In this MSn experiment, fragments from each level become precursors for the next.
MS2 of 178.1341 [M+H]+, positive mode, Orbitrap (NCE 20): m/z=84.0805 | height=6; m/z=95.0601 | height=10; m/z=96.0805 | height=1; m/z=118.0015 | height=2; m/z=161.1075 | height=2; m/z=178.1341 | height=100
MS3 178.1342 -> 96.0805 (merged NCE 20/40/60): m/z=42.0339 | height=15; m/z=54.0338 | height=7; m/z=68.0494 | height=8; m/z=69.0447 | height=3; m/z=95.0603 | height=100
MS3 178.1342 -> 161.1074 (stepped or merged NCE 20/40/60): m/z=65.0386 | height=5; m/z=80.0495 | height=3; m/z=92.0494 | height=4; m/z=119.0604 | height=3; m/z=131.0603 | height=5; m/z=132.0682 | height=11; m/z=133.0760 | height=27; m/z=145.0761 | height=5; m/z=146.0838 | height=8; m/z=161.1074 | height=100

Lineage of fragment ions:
C10H16N3+ -(H3N)-> C10H13N2+
FORMULA: C10H15N3
CLASS: Organonitrogen compounds / Amines
NAME: Modaline
SMILES: n1ccnc(N2CCCCC2)c1C
